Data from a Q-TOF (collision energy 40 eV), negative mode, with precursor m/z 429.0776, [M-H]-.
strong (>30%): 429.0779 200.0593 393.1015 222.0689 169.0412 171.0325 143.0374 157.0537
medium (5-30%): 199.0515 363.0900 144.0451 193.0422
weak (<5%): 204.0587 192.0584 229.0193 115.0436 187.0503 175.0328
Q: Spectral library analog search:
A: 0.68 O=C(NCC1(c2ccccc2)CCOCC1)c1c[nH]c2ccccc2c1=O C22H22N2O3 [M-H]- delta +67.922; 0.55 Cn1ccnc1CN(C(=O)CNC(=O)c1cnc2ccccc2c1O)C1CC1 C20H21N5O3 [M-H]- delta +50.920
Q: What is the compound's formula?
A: C22H20Cl2N2O3
Q: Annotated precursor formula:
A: C22H19Cl2N2O3-
Q: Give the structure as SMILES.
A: O=C(NCC1(c2ccc(Cl)cc2Cl)CCOCC1)c1c[nH]c2ccccc2c1=O
